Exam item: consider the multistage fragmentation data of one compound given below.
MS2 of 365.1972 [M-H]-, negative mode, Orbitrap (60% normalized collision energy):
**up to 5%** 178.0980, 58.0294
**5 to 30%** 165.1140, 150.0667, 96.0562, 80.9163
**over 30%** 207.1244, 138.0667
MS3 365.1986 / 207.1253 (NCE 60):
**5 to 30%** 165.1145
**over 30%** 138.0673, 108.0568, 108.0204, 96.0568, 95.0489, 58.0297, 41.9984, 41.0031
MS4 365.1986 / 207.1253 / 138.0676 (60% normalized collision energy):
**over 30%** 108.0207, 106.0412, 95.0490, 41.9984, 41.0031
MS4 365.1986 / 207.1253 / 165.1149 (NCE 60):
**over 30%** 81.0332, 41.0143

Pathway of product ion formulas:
C21H25N4O2-, minus C11H10O gives C10H15N4O-, minus C4H7N gives C6H8N3O-
C21H25N4O2-, minus C11H10O gives C10H15N4O-, minus C2H2O gives C8H13N4-
{"formula": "C21H26N4O2", "smiles": "CC(=O)Nc1cn[nH]c1C1CCCN(C(=O)C2CCCc3ccccc32)C1"}
